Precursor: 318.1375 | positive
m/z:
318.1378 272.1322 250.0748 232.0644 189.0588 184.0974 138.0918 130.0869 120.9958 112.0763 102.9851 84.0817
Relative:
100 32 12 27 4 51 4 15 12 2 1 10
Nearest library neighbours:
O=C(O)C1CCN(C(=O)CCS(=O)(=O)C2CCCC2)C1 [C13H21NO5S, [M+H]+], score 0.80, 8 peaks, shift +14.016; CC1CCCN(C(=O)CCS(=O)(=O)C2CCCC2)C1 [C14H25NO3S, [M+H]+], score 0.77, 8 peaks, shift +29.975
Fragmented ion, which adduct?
[M+H]+
What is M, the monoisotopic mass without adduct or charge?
317.1297
Empirical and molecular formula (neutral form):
C14H23NO5S
Product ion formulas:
272.1322 C13H22NO3S+; 232.0644 C9H14NO4S+; 184.0974 C9H14NO3+; 130.0869 C6H12NO2+; 120.9958 C3H5O3S+
Identify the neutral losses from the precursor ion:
CH2O2 (formic acid (or H2O + CO)) to 272.1322
What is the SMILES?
CC1(C(=O)O)CCN(C(=O)CCS(=O)(=O)C2CCCC2)C1
MS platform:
Bruker timsTOF Pro 2
Which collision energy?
20 eV
Collision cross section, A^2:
174.4
